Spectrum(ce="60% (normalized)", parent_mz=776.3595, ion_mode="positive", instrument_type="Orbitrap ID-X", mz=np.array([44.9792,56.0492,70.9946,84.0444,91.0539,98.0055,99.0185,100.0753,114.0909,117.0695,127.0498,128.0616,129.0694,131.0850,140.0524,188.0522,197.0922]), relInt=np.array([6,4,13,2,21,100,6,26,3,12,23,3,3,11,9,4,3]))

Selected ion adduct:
[M+H]+
Suggest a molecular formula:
C40H53N7O5S2
Which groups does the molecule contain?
amide, tertiary amine, urea, carbamate, benzene ring, morpholine, thiazole
Give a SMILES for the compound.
c1(C(C)C)nc(CN(C)C(=O)NC(CCN2CCOCC2)C(=O)NC(CCC(Cc2ccccc2)NC(=O)OCc2cncs2)Cc2ccccc2)cs1
Q: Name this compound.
Cobicistat
